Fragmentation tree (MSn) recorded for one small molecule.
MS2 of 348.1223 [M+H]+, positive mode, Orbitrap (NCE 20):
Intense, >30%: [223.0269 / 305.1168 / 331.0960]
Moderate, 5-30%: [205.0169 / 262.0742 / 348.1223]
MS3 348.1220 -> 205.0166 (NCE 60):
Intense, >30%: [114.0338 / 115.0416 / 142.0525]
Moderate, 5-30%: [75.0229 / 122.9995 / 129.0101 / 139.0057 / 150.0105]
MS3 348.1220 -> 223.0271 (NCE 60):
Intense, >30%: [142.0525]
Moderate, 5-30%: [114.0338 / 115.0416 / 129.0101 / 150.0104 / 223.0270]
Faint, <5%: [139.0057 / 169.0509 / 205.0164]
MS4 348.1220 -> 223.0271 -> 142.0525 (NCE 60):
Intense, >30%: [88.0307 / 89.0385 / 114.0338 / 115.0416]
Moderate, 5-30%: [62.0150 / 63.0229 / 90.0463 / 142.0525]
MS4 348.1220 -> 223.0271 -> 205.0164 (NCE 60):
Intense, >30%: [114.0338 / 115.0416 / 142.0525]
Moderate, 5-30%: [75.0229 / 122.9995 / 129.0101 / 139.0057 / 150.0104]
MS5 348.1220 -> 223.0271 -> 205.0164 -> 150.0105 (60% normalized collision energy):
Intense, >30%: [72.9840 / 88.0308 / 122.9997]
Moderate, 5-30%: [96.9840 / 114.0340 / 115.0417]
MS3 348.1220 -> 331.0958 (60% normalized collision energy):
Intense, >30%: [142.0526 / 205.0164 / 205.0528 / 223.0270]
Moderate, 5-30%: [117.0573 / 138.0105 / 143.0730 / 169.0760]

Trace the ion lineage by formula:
C16H19ClN5O2+ -(C6H13N3O)-> C10H6ClN2O+
C16H19ClN5O2+ -(H3N)-> C16H16ClN4O2+
Q: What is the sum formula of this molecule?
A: C16H18ClN5O2
Q: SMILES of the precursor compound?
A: c1(Cl)ccc(-n2ccc(C(=O)N3CCCN(C(N)=O)CC3)n2)cc1
